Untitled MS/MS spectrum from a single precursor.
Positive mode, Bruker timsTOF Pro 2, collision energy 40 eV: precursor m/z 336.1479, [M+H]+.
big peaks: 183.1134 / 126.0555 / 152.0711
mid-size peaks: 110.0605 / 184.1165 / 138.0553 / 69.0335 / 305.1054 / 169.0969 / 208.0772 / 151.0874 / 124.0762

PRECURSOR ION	C17H23ClN3O2+
FORMULA	C17H22ClN3O2
RDBE	8
SMILES	CNC(=O)C1(C(=O)N2CCN(C)C(c3ccccc3Cl)C2)CC1
NAME	1-[3-(2-chlorophenyl)-4-methylpiperazine-1-carbonyl]-N-methylcyclopropane-1-carboxamide
